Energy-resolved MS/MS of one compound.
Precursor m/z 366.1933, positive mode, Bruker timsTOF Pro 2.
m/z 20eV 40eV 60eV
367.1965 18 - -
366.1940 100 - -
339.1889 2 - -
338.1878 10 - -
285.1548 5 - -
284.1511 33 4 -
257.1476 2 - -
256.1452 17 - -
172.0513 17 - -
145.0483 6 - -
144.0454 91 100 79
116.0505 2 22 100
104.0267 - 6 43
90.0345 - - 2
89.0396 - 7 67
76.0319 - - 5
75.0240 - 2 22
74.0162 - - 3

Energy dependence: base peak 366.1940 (C20H24N5O2+) at low CE -> 116.0505 (C8H6N+) at high CE.
ADDUCT	[M+H]+
FRAGMENTS	284.1511 C15H18N5O+; 172.0513 C9H6N3O+; 144.0454 C9H6NO+; 116.0505 C8H6N+; 89.0396 C7H5+; 75.0240 C6H3+
FORMULA	C20H23N5O2
SMILES	O=C(c1ccc(-n2ccnn2)cc1)N1CC2CN(C(=O)C3CCC3)CC2C1
